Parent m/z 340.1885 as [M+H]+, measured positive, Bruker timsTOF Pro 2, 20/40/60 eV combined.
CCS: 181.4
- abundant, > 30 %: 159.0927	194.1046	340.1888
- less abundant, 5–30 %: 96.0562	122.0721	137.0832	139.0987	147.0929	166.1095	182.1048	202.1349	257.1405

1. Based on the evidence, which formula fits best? C17H21N7O
2. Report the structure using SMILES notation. Cc1nnc2n1CC(C(N)=O)N(CCc1nc3ccccc3n1C)C2
